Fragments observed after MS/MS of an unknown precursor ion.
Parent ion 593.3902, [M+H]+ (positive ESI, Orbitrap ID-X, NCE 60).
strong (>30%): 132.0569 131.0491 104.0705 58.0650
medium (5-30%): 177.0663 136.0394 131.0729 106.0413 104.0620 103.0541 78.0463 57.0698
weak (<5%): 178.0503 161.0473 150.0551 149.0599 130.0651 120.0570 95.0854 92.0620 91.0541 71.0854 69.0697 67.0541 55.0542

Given [M+H]+, one obtains M = 593.3902 - 1.0073 = 592.3829 Da.
My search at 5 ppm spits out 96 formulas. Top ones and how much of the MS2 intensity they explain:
C34H57ClN2O2S 0.0 ppm, 100%
C33H57N2O3PS +0.3 ppm, 100%
C31H52N4O7 -1.1 ppm, 100%
Parsimony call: C31H52N4O7 (-1.1 ppm, RDBE 8) beats C34H57ClN2O2S, which covers the fragments equally but needs more heteroatom kinds.
Observed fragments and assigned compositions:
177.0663 C9H9N2O2+, loss of C22H44N2O5
136.0394 C7H6NO2+, loss of C24H47N3O5
104.0705 C4H10NO2+, loss of C27H43N3O5
78.0463 C6H6+, loss of C25H47N4O7
58.0650 C3H8N+, loss of C28H45N3O7; dimethyliminium
Output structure CCCCCCCCCCCCCC(=O)NC(COC(=O)CN(C)C)C(OC(=O)CN(C)C)c1ccc([N+](=O)[O-])cc1, formula C31H52N4O7.
